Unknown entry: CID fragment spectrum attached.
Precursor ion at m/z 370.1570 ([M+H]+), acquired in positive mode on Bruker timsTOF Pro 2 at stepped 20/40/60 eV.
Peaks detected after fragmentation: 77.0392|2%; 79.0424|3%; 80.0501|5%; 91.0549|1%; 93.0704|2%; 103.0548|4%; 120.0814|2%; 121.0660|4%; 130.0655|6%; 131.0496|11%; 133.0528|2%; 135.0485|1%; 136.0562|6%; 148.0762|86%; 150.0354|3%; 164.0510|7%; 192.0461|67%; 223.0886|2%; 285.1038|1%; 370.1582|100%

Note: [M+H]+ assumed; M = 370.1570 - 1.0073 = 369.1497 Da.
There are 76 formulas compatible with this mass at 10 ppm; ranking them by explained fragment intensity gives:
C13H20FN9OS +0.5 ppm, 100%
C20H20FN3O3 +2.3 ppm, 100%
C15H21ClFN7O +4.6 ppm, 100%
C17H21F2N3O4 -0.8 ppm, 99%
Parsimony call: C20H20FN3O3 (+2.3 ppm, RDBE 12) beats C13H20FN9OS, which covers the fragments equally but needs more heteroatom kinds.
How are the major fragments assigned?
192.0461 C10H7FNO2+, loss of C10H14N2O
164.0510 C9H7FNO+, loss of C11H14N2O2
148.0762 C9H10NO+, loss of C11H11FN2O2
131.0496 C9H7O+, loss of C11H14FN3O2
130.0655 C9H8N+, loss of C11H13FN2O3
Compound: CN(C(=O)c1cc2c(cc1F)NC(=O)CC2)C1CCOC1c1cccnc1; Formula: C20H20FN3O3
